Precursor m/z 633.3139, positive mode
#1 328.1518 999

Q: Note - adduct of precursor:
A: [2M+Na]+
Q: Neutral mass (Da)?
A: 305.1627
Q: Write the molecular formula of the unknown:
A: C17H23NO4
Q: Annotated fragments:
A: 328.1518 C17H23NNaO4+
Q: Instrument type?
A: Bruker timsTOF Pro 2
Q: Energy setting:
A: 60 eV
Q: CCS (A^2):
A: 254.2
